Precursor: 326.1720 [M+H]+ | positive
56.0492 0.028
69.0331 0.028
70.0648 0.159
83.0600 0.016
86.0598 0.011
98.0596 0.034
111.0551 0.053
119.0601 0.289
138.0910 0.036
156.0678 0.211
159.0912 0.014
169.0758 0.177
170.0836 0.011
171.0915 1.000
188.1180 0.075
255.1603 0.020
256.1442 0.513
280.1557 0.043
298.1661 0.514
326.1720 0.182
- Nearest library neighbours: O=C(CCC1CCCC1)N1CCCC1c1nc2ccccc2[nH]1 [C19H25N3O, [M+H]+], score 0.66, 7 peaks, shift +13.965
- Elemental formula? C16H19N7O
- Suggested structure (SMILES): O=C(CCCn1cnnn1)N1CCCC1c1nc2ccccc2[nH]1
- Instrument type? Orbitrap ID-X
- CE: stepped or merged NCE 20/30/60
